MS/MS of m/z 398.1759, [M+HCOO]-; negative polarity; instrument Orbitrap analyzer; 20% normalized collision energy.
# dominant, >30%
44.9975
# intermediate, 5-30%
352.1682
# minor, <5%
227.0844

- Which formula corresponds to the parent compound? C17H27N3O3S
- Which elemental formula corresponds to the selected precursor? C18H28N3O5S-
- In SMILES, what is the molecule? Cn1cc(S(=O)(=O)N2CCCCC2)cc1C(=O)NC1CCCCC1
